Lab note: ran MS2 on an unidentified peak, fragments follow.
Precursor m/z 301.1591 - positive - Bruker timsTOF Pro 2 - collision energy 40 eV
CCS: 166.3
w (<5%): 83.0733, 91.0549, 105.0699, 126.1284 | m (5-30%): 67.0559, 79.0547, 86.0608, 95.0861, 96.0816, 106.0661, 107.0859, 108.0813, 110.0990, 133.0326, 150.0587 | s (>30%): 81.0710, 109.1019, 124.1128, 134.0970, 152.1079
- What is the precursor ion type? [M+H]+
- Neutral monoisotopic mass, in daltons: 300.1508
- Ion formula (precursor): C14H25N2O3S+
- For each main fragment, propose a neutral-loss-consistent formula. 152.1079 C9H14NO+, 124.1128 C8H14N+, 109.1019 C8H13+
- Composition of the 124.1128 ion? C8H14N+
- What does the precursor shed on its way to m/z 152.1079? C5H11NO2S
- What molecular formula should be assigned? C14H24N2O3S
- What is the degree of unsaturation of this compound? 4
- Which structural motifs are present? urea; pyrrolidine
- What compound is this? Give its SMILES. C1(C2CCCN2C(=O)NCC2CCCS2(=O)=O)CCC1
